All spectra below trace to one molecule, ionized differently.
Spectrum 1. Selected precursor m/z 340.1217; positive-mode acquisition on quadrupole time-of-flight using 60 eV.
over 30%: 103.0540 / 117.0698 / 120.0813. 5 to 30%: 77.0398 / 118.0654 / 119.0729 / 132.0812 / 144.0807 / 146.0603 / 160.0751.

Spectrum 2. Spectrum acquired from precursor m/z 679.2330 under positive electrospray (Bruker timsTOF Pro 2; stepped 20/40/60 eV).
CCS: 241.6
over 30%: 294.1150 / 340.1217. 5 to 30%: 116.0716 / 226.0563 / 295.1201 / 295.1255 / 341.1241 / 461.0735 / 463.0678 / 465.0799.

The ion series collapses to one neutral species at 339.1144 from 340.1217 as [M+H]+, 339.1129 from 679.2330 as [2M+H]+.
Suggest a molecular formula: C16H21NO5S
Main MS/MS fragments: from the [M+H]+ precursor, 160.0751 C10H10NO+; 120.0813 C8H10N+; 118.0654 C8H8N+; 117.0698 C9H9+; 103.0540 C8H7+
Molecular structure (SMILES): CC(C(=O)O)c1cccc(NC(=O)CS(=O)(=O)C2CCCC2)c1
